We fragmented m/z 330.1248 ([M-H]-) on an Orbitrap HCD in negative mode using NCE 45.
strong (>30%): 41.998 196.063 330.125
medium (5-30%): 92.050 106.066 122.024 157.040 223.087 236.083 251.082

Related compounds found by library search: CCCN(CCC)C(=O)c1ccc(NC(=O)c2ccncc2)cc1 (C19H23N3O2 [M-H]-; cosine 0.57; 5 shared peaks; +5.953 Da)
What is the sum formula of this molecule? C20H17N3O2
Identify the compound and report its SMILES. c1cnccc1C(=O)Nc1ccc(C(=O)N(C)c2ccccc2)cc1
